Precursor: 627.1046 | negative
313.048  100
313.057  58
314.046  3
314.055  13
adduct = [2M-H]-
formula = C15H11ClN4O2
instrument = Bruker timsTOF Pro 2
collision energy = 20 eV
ccs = 229.8
